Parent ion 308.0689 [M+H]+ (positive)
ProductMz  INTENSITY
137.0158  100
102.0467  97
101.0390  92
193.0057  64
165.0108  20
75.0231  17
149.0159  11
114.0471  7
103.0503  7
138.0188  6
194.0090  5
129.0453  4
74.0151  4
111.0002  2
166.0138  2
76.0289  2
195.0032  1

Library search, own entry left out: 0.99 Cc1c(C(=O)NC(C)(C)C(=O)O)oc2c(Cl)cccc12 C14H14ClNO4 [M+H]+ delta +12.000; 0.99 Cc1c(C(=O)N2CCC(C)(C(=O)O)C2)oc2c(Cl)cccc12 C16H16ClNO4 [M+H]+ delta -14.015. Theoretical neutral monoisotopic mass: 307.0611. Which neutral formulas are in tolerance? C14H6FN7O (-0.5 ppm), C7H16Cl2FN5O3 (+0.7 ppm), C15H14ClNO4 (+1.6 ppm), C9H20F2NO2PS2 (-8.1 ppm); 63 CHNOPSFCl formulas within 10 ppm. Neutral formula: C15H14ClNO4. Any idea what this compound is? 1-(7-chloro-3-methyl-1-benzofuran-2-carbonyl)pyrrolidine-3-carboxylic acid. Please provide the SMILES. Clc1cccc2c(C)c(C(=O)N3CCC(C(=O)O)C3)oc12. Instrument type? Bruker timsTOF Pro 2. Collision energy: 60 eV. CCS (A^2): 167.9.
